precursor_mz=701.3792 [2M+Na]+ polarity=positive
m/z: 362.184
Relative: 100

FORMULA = C20H25N3O2
PRECURSOR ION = C40H50N6NaO4+
FRAGMENTS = 362.184 C20H25N3NaO2+
INSTRUMENT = Bruker timsTOF Pro 2
COLLISION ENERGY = 20/40/60 eV combined
CCS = 275.2
